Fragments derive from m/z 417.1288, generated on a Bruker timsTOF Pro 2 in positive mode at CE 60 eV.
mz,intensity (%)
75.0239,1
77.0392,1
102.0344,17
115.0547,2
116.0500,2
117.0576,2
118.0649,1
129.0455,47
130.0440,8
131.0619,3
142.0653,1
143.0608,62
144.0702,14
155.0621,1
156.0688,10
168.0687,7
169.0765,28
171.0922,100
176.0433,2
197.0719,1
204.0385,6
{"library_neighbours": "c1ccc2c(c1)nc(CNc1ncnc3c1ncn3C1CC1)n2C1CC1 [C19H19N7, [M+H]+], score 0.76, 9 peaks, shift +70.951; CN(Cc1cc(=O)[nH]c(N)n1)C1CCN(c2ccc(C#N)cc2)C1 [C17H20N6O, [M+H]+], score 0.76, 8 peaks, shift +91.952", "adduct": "[M+H]+", "candidate_formulas": "C19H15F3N6O2 (+1.6 ppm), C10H21ClF4N6O5 (+4.1 ppm), C12H22ClF5N4O4 (-8.3 ppm); 218 CHNOPSFCl formulas within 10 ppm", "formula": "C19H15F3N6O2", "smiles": "c1ccc2nc(CC(C)c3nc(-c4cnc(OCC(F)(F)F)cn4)no3)cnc2c1"}
